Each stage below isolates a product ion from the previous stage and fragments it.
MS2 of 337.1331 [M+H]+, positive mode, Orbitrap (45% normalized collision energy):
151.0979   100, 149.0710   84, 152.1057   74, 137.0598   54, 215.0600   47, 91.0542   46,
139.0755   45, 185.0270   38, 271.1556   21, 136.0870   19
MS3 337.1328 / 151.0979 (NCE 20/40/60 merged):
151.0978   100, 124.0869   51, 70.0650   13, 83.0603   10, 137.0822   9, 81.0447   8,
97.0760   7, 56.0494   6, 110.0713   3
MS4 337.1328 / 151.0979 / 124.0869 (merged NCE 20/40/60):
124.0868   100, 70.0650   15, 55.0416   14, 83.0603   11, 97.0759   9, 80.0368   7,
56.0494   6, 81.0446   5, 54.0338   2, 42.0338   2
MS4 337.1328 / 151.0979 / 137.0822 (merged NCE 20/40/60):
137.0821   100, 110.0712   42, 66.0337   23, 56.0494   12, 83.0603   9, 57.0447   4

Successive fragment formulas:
C15H21N4O3S+, minus C8H10O3S gives C7H11N4+, minus CHN gives C6H10N3+
C15H21N4O3S+, minus C8H10O3S gives C7H11N4+, minus CH2 gives C6H9N4+
1. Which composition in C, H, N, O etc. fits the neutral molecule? C15H20N4O3S
2. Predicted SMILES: COc1ccc(S(=O)(=O)NCc2nccc(N(C)C)n2)cc1C
